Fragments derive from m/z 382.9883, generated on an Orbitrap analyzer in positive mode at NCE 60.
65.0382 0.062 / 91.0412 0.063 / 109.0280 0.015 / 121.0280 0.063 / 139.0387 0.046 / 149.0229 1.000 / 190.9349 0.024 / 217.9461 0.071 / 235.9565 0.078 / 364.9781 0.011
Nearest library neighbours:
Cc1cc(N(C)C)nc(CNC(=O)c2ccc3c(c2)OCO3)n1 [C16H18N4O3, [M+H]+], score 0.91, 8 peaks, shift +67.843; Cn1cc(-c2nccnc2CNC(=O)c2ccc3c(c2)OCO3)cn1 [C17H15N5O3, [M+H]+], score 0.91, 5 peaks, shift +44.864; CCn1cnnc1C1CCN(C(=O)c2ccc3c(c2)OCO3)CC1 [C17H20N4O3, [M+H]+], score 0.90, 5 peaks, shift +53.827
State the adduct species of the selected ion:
[M+H]+
What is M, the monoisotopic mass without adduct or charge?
381.9814
Proposed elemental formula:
C14H11IN2O3
Main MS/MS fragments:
217.9461 C6H5IN+; 149.0229 C8H5O3+; 121.0280 C7H5O2+; 91.0412 C6H5N+; 65.0382 C5H5+
Compound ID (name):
N-(5-iodo-6-methylpyridin-2-yl)-1,3-benzodioxole-5-carboxamide
Q: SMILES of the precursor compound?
Cc1nc(NC(=O)c2ccc3c(c2)OCO3)ccc1I
